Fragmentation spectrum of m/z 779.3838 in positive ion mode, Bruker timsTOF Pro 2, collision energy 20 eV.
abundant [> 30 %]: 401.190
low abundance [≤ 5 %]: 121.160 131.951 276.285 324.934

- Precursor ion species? [2M+Na]+
- Anyone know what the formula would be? C20H30N2O3S
